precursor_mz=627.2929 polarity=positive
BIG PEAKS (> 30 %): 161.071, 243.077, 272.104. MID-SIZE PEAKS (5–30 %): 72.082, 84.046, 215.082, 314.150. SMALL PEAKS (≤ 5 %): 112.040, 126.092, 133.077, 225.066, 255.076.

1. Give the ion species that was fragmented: [2M+H]+
2. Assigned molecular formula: C17H19N3O3
3. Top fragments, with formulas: 314.150 C17H20N3O3+, 272.104 C14H14N3O3+, 243.077 C13H11N2O3+, 161.071 C9H9N2O+, 72.082 C4H10N+
4. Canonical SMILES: O=C1CC(C(=O)Nc2ccc(-c3cnco3)cc2)CN1C(C)C
5. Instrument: Bruker timsTOF Pro 2
6. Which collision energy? 60 eV
7. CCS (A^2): 250.8
